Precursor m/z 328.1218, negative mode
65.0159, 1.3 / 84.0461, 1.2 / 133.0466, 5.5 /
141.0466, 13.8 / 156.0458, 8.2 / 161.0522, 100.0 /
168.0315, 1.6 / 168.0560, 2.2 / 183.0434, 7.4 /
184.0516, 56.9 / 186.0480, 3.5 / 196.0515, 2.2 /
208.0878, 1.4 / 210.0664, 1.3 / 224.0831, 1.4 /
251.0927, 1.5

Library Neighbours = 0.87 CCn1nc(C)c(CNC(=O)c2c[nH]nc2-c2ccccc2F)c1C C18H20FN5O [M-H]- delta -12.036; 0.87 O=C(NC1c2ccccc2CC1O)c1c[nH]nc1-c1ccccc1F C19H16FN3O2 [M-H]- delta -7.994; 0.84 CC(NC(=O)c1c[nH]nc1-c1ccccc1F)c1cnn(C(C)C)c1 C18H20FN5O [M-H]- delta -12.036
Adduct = [M-H]-
Neutral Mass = 329.1288
Formula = C16H16FN5O2
Fragments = 186.0480 C10H5FN3-; 184.0516 C10H6N3O-; 161.0522 C9H6FN2-; 156.0458 C10H6NO-
Smiles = Cc1noc(CCCNC(=O)c2c[nH]nc2-c2ccccc2F)n1
Name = 3-(2-fluorophenyl)-N-[3-(3-methyl-1,2,4-oxadiazol-5-yl)propyl]-1H-pyrazole-4-carboxamide
Instrument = Bruker timsTOF Pro 2
Collision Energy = 40 eV
Ccs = 181.7
